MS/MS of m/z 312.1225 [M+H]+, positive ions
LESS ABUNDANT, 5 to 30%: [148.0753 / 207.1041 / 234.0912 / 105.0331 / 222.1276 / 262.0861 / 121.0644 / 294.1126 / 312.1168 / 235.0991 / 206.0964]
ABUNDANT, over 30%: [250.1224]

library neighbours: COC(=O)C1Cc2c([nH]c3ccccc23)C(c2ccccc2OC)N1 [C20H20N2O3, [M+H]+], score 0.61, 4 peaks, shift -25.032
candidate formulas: C10H21N3O6S (+0.4 ppm), C8H15F2N7O4 (-0.4 ppm), C18H17NO4 (-1.7 ppm), C11H17N7O2S (-3.9 ppm), C13H20F3NO2S (-4.7 ppm); 23 CHNOPSFCl formulas within 5 ppm
formula: C18H17NO4
fragments: 250.1224 C17H16NO+; 207.1041 C15H13N+; 148.0753 C9H10NO+
smiles: COC(=O)C(O)(c1ccccc1)C1C(=O)N(C)c2ccccc21
instrument: Orbitrap ID-X, MSn scans merged into one pseudo-MS2
collision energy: stepped or merged NCE 15/20/40/60
